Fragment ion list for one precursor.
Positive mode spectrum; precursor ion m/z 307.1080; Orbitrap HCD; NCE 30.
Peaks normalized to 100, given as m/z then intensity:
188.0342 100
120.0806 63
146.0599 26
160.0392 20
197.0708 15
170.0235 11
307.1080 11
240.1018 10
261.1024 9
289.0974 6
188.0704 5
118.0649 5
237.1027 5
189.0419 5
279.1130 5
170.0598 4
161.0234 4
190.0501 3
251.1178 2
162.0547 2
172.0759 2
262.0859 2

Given [M+H]+, one obtains M = 307.1080 - 1.0073 = 306.1007 Da.
Within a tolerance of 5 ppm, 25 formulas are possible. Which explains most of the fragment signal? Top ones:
C18H14N2O3 +0.9 ppm, 100%
C8H12F2N8O3 +2.2 ppm, 100%
C15H15FN2O4 -2.8 ppm, 98%
Coverage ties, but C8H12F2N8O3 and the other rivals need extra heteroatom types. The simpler C18H14N2O3 is right (+0.9 ppm; RDBE 13).
Fragment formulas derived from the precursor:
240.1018 C15H14NO2+, loss of C3HNO
197.0708 C12H9N2O+, loss of C6H6O2
188.0342 C10H6NO3+, loss of C8H9N
170.0235 C10H4NO2+, loss of C8H11NO
160.0392 C9H6NO2+, loss of C9H9NO
146.0599 C9H8NO+, loss of C9H7NO2
120.0806 C8H10N+, loss of C10H5NO3
Likely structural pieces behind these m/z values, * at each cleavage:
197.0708 *C=C(C#N)C(=O)N1CCc2ccccc21
188.0342 *C(=O)C(C#N)=Cc1ccc(O)c(O)c1
160.0392 *C(C#N)=Cc1ccc(O)c(O)c1
146.0599 *C(=O)N1CCc2ccccc21
Compound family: Hydroxycinnamic acids and derivatives
Compound: Tyrphostin AG 528. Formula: C18H14N2O3. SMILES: N#CC(=Cc1ccc(O)c(O)c1)C(=O)N1CCc2ccccc21.
